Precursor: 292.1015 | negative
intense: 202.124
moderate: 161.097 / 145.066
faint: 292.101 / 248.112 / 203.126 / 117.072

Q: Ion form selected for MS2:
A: [M-H]-
Q: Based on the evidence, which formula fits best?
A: C15H19NO3S
Q: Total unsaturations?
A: 7
Q: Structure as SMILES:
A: Cc1ccc(CCC(=O)NC2(C(=O)O)CCSC2)cc1
Q: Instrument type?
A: Bruker timsTOF Pro 2
Q: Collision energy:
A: 20/40/60 eV combined
Q: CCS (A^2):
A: 176.5
